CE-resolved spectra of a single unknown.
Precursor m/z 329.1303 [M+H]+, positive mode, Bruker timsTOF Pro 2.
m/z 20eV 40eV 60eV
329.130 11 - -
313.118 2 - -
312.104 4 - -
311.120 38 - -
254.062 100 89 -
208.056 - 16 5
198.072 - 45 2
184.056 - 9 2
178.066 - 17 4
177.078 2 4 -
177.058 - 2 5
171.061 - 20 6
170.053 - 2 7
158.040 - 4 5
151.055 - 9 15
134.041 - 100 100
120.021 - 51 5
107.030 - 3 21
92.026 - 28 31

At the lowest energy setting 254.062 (C15H9FNO2+) is the base peak; at the highest, 134.041 (C8H5FN+) is.
Q: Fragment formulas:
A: 311.120 C18H16FN2O2+; 254.062 C15H9FNO2+; 208.056 C14H7FN+; 198.072 C13H9FN+; 171.061 C12H8F+; 134.041 C8H5FN+; 107.030 C7H4F+; 92.026 C6H4O+
Q: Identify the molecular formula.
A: C18H17FN2O3
Q: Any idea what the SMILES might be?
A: CC(O)CNC(=O)c1cccc(OCc2ccc(C#N)c(F)c2)c1
